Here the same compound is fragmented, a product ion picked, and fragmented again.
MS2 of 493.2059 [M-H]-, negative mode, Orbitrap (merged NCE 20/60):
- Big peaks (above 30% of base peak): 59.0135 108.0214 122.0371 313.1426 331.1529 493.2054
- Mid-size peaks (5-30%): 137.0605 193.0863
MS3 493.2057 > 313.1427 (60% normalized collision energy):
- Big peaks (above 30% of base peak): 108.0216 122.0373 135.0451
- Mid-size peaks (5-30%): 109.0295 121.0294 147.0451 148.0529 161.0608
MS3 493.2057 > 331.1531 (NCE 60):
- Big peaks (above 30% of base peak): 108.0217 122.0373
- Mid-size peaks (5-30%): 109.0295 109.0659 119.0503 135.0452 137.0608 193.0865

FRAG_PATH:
C25H33O10- -(C6H12O6)-> C19H21O4-
C25H33O10- -(C6H10O5)-> C19H23O5-
Formula: C25H34O10
NP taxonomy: Shikimates and Phenylpropanoids; Diarylheptanoids; Linear diarylheptanoids
In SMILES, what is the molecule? OCC1OC(OC(CCCCc2ccc(O)c(O)c2)CCc2ccc(O)c(O)c2)C(O)C(O)C1O
Structure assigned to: Rubranoside A
